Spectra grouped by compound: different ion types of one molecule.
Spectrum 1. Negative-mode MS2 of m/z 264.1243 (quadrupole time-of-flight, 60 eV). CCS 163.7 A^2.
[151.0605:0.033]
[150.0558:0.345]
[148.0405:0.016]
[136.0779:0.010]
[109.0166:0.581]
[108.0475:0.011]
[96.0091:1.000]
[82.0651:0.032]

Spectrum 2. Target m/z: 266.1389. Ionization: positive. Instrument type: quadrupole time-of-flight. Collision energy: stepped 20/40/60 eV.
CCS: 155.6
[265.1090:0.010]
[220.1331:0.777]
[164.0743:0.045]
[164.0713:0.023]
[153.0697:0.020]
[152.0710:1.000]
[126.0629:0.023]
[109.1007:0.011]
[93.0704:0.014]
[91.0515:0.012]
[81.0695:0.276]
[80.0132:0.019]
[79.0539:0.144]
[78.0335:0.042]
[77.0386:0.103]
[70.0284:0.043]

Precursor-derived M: 265.1316 from 264.1243 as [M-H]-, 265.1316 from 266.1389 as [M+H]+.
Formula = C14H19NO4
Fragments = from the [M+H]+ precursor, 220.1331 C13H18NO2+; 152.0710 C8H10NO2+; 81.0695 C6H9+; 79.0539 C6H7+; 77.0386 C6H5+
Smiles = CC(C)CC(C(=O)O)N1C(=O)C2CC=CCC2C1=O
Name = 2-(1,3-dioxo-2,3,3a,4,7,7a-hexahydro-1H-isoindol-2-yl)-4-methylpentanoic acid
